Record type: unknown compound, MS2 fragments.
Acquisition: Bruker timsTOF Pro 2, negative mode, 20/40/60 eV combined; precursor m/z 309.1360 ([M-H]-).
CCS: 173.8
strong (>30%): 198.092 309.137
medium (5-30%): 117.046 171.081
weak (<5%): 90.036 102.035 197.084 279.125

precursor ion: C17H17N4O2-
formula: C17H18N4O2
smiles: OCc1ccc(CNc2cccc(-c3nc(C4CC4)n[nH]3)c2)o1
